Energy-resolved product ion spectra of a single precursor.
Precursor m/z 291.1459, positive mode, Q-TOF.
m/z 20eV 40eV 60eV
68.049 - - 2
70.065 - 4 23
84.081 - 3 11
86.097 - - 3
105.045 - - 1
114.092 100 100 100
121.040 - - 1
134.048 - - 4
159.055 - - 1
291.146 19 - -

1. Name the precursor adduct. [M+H]+
2. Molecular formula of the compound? C14H18N4O3
3. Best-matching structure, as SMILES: CC(C(=O)Nc1ccc2[nH]c(=O)[nH]c2c1)N1CCOCC1
4. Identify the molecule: 2-(morpholin-4-yl)-N-(2-oxo-2,3-dihydro-1H-1,3-benzodiazol-5-yl)propanamide
